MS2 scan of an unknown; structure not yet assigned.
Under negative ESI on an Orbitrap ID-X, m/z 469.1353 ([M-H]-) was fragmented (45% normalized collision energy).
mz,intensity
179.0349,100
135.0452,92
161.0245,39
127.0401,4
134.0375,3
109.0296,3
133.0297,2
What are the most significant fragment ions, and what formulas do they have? 179.0349 C9H7O4-, 161.0245 C9H5O3-, 135.0452 C8H7O2-
Which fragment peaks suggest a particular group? 179.0349 = caffeate
Provide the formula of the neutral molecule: C21H26O12
SMILES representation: O=C(C=Cc1ccc(O)c(O)c1)OC1C(O)C=CC(OC2OC(CO)C(O)C(O)C2O)C1O
